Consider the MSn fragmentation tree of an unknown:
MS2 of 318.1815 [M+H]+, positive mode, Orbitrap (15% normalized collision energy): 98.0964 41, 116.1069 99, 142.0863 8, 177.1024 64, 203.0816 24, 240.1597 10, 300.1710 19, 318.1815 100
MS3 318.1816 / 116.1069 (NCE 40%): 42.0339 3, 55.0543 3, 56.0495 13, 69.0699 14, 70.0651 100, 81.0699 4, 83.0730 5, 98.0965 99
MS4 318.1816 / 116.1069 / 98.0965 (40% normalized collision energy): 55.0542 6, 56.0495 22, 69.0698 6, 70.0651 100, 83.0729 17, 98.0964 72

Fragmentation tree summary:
C17H24N3O3+, minus C11H10N2O2 gives C6H14NO+, minus H2O gives C6H12N+
Question: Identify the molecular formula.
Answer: C17H23N3O3
Question: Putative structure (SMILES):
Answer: CC1(O)CCCN(C(=O)NC2CCN(c3ccccc3)C2=O)C1
